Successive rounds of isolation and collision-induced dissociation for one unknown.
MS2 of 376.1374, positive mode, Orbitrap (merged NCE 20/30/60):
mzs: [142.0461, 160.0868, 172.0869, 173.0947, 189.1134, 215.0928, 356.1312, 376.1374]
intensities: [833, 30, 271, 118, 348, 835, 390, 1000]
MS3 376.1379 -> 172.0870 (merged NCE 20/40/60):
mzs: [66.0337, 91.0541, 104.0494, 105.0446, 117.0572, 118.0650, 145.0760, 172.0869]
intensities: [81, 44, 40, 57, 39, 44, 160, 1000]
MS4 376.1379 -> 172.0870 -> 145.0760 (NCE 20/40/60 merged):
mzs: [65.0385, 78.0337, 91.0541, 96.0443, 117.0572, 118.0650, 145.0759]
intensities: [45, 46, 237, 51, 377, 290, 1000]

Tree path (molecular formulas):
C18H17F3N5O+ -(C8H7F3N2O)-> C10H10N3+ -(CHN)-> C9H9N2+
Adduct: [M+H]+
Formula: C18H16F3N5O
Smiles: Cn1nc(-c2cccnc2)cc1CNC(=O)Nc1ccc(C(F)(F)F)cc1
